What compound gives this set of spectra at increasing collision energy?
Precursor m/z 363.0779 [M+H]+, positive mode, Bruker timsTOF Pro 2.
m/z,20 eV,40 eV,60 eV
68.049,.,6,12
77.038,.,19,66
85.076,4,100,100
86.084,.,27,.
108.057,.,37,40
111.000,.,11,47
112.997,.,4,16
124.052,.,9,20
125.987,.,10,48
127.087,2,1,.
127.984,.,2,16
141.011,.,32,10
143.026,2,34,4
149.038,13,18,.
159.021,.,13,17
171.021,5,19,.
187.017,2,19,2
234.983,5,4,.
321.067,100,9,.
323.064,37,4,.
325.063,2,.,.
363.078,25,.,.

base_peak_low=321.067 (C12H18ClN2O4S+); base_peak_high=85.076 (C4H9N2+)
Q: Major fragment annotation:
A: 321.067 C12H18ClN2O4S+, 171.021 C8H8ClO2+, 159.021 C7H8ClO2+, 149.038 C4H9N2O2S+, 143.026 C7H8ClO+, 141.011 C7H6ClO+, 111.000 C6H4Cl+, 86.084 C4H10N2+
Q: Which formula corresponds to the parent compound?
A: C14H19ClN2O5S
Q: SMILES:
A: COc1cc(S(=O)(=O)N2CCN(C(C)=O)CC2)c(OC)cc1Cl
